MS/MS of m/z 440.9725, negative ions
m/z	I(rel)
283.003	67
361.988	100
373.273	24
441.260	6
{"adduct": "[M-H]-", "formula": "C17H12Cl2N2O6S", "fragments": "283.003 C10H7N2O6S-", "rdbe": "12", "groups": "ketone, urea, benzene ring, furan, aryl chloride", "smiles": "CS(=O)(=O)Oc1ccc2c(NC(N)=O)c(C(=O)c3ccc(Cl)cc3Cl)oc2c1", "name": "Lirimilast", "instrument": "Orbitrap ID-X", "collision_energy": "NCE 15%"}
